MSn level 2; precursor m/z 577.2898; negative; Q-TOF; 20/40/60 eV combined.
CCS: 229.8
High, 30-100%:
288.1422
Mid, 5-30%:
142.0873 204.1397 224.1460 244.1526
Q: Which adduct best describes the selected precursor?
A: [2M-H]-
Q: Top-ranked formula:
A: C14H21F2NO3
Q: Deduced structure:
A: CC1CCCN(C(=O)C2CCC(F)(F)CC2)C1C(=O)O
Q: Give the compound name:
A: 1-(4,4-difluorocyclohexanecarbonyl)-3-methylpiperidine-2-carboxylic acid
